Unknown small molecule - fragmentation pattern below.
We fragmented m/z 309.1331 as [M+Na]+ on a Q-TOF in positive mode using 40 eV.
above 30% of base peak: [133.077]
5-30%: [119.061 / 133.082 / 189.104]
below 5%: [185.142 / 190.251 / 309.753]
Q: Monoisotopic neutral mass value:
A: 286.1430
Q: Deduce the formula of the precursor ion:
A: C15H18N4NaO2+
Q: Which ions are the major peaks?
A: 189.104 C11H13N2O+, 185.142 C8H17N4O+, 133.077 C8H9N2+, 119.061 C7H7N2+
Q: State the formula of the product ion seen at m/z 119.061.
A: C7H7N2+
Q: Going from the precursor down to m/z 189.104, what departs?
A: C4H5N2NaO
Q: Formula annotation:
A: C15H18N4O2
Q: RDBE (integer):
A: 9
Q: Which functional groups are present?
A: lactam, aniline nitrogen, benzene ring
Q: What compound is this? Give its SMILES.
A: CCc1nc(CN2CC(C)C(=O)Nc3ccccc32)no1
